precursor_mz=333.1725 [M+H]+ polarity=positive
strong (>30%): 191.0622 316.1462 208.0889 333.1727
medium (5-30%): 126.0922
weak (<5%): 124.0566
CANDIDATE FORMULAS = C10H21FN10S (-1.0 ppm), C17H21FN4O2 (+1.1 ppm), C17H29FOS2 (+2.5 ppm), C16H25FO6 (+5.1 ppm), C12H27F2N2O4P (-7.3 ppm); 41 CHNOPSFCl formulas within 10 ppm
FORMULA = C17H21FN4O2
SMILES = Cc1nc(C(NC(=O)C2CCCC(N)C2)c2ccccc2F)no1
NAME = 3-amino-N-[(2-fluorophenyl)(5-methyl-1,2,4-oxadiazol-3-yl)methyl]cyclohexane-1-carboxamide
INSTRUMENT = Bruker timsTOF Pro 2
COLLISION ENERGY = 20 eV
CCS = 182.1
